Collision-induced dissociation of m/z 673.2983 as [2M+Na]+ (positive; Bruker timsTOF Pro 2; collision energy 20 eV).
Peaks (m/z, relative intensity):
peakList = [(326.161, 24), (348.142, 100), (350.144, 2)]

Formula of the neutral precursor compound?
C17H19N5O2
